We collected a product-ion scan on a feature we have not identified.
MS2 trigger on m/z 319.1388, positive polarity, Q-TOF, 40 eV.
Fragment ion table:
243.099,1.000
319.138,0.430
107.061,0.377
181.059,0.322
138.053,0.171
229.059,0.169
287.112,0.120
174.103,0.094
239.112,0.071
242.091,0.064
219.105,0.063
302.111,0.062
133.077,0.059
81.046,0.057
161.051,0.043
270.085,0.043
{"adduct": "[M+H]+", "formula": "C13H17F3N4O2", "smiles": "COCc1nc(C)cc(N2CC(C(N)=O)C(C(F)(F)F)C2)n1"}
